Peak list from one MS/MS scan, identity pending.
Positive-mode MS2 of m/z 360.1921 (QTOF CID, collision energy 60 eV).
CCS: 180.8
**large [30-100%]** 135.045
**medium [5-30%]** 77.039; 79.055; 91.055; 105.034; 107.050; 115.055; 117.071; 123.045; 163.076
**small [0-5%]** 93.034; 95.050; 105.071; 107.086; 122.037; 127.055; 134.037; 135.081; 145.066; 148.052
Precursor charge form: [M+H]+. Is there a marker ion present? 91.055 = benzyl/tropylium; 77.039 = phenyl. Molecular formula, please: C19H25N3O4. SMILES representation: Cc1noc(CC2(O)CCCN(Cc3cccc4c3OCCCO4)C2)n1.
